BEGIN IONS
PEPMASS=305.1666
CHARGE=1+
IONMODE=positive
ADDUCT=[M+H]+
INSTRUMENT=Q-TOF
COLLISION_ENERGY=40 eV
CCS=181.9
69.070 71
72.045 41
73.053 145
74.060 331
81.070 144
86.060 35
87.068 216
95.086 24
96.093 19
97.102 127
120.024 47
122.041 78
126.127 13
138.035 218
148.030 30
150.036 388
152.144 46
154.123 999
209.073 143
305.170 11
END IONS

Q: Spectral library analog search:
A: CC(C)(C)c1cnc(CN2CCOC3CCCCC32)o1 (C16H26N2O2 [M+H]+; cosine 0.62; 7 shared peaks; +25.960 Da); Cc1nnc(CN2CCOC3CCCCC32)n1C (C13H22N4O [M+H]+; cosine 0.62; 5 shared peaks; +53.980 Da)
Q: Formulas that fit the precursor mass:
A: C19H25ClO (-0.2 ppm), C18H25O2P (+0.4 ppm), C17H21FN2O2 (+2.0 ppm), C15H26FO3P (-3.4 ppm), C17H24N2OS (-5.3 ppm); 23 CHNOPSFCl formulas within 10 ppm
Q: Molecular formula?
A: C17H21FN2O2
Q: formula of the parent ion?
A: C17H22FN2O2+
Q: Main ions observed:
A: 154.123 C9H16NO+, 150.036 C8H5FNO+, 74.060 C3H8NO+
Q: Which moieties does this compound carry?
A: amide, nitrile, benzene ring, aryl fluoride
Q: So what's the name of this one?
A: 2-(4-cyano-3-fluorophenoxy)-N-(cyclohexylmethyl)-N-methylacetamide
Q: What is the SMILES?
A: CN(CC1CCCCC1)C(=O)COc1ccc(C#N)c(F)c1
